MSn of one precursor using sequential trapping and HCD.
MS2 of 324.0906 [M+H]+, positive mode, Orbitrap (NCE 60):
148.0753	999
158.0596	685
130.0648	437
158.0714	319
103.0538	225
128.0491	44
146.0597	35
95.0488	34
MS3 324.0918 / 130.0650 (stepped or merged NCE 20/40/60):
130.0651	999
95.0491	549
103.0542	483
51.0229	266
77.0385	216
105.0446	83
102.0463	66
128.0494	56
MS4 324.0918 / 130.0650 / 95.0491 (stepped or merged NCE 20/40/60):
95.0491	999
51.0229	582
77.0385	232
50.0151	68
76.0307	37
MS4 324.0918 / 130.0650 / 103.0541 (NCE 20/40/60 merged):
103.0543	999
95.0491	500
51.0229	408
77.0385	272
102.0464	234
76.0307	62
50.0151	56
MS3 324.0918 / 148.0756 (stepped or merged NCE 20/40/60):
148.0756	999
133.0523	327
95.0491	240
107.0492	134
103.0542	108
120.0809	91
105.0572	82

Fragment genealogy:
C16H14N5OS+, minus C7H6N4OS gives C9H8N+, minus CHN gives C8H7+
FORMULA	C16H13N5OS
SMILES	Cn1ccc2c(C(=O)Nc3cn[nH]c3-c3nccs3)cccc21
